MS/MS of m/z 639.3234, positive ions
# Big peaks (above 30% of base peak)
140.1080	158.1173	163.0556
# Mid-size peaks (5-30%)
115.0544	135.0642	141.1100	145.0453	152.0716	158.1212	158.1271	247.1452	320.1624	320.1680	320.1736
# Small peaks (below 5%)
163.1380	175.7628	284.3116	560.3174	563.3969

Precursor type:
[2M+H]+
Provide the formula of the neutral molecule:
C18H22FNO3
Which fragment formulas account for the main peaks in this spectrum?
163.0556 C10H8FO+; 158.1173 C8H16NO2+; 145.0453 C10H6F+; 140.1080 C8H14NO+; 115.0544 C9H7+
What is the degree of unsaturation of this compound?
8
What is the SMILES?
O=C(O)CCC1CCCCN1C(=O)CC=Cc1ccc(F)cc1
MS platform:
Bruker timsTOF Pro 2
CE:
60 eV
Collision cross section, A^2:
239.2
